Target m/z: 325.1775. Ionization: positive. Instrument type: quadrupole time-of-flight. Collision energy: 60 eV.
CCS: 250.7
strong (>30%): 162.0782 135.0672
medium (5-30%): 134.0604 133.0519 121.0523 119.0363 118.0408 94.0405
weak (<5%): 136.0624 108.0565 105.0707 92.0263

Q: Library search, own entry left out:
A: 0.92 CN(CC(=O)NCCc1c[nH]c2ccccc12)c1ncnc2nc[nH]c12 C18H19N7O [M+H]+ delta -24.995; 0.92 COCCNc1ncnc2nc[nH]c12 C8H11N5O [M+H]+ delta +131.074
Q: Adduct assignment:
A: [M+H]+
Q: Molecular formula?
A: C17H20N6O
Q: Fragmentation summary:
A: 162.0782 C7H8N5+; 136.0624 C5H6N5+; 133.0519 C6H5N4+; 121.0523 C5H5N4+; 119.0363 C5H3N4+; 105.0707 C8H9+
Q: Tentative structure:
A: CN(CCc1ccccc1)C(=O)CN(C)c1ncnc2nc[nH]c12
Q: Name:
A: N-methyl-2-[methyl(7H-purin-6-yl)amino]-N-(2-phenylethyl)acetamide
